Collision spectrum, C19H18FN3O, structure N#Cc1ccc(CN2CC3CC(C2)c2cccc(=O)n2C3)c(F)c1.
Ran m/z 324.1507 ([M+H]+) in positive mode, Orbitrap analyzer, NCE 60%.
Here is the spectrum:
# m/z  RelativeIntensity [%]
177.0822  39
147.0676  10
146.0598  9
134.0398  100
109.0519  3
82.0648  3
